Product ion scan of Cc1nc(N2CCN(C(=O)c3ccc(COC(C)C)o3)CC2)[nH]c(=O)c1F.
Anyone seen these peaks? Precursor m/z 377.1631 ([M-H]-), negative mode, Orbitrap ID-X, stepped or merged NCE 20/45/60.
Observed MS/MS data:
>30%: 41.9979, 168.0566, 377.1613. 5-30%: 67.0295, 182.0809, 194.0720. <5%: 166.0410.
